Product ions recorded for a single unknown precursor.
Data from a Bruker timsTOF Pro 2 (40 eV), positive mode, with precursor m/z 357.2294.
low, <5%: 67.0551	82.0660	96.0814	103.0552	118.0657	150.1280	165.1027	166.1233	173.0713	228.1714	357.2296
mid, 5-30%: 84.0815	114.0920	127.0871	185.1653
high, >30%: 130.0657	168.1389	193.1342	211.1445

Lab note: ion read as [M+H]+, so M = 357.2294 - 1.0073 = 356.2221 Da.
With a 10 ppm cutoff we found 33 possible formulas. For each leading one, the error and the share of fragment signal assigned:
C17H29FN4O3 -0.7 ppm, 65%
C20H28N4O2 +2.5 ppm, 99%
C13H25FN10O +6.8 ppm, 75%
Assigned: C20H28N4O2; ppm error +2.5; rings + double bonds 9.
What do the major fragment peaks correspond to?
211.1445 C11H19N2O2+, loss of C9H10N2
193.1342 C11H17N2O+, loss of C9H12N2O
168.1389 C10H18NO+, loss of C10H11N3O
130.0657 C9H8N+, loss of C11H21N3O2
127.0871 C6H11N2O+, loss of C14H18N2O
Interpreted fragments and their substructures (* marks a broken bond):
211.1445 *C(=O)NC1CCN(C2CCCC2O)CC1
193.1342 *C(=O)NC1CCN(C2CCCC2*)CC1
168.1389 *C1CCN(C2CCCC2O)CC1
130.0657 *Cc1cc2ccccc2[nH]1
Hence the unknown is O=C(NCc1cc2ccccc2[nH]1)NC1CCN(C2CCCC2O)CC1, corresponding to C20H28N4O2.
